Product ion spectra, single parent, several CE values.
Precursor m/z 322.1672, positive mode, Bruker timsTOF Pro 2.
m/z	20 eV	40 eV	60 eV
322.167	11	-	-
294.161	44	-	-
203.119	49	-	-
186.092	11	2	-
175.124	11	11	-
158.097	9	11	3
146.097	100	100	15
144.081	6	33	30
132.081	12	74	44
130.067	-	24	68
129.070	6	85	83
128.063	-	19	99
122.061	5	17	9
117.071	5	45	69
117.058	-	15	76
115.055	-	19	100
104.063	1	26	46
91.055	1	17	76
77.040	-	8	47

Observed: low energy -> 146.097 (C10H12N+) base peak; high energy -> 115.055 (C9H7+) base peak.
ADDUCT	[M+H]+
FRAGMENTS	203.119 C12H15N2O+, 186.092 C12H12NO+, 175.124 C11H15N2+, 158.097 C11H12N+, 146.097 C10H12N+, 144.081 C10H10N+, 132.081 C9H10N+, 130.067 C9H8N+
FORMULA	C18H19N5O
NAME	rac-1-[(3R,4S)-3-amino-4-phenylpyrrolidin-1-yl]-2-(1H-1,2,3-benzotriazol-1-yl)ethan-1-one
SMILES	NC1CN(C(=O)Cn2nnc3ccccc32)CC1c1ccccc1
